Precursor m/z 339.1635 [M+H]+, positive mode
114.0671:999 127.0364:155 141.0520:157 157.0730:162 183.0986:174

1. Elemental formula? C16H20F2N4O2
2. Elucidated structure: Cc1nc(CNC(=O)NC(c2ccc(F)cc2F)C(C)(C)C)no1
3. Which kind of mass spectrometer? Bruker timsTOF Pro 2
4. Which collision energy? 20 eV
5. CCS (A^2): 177.7
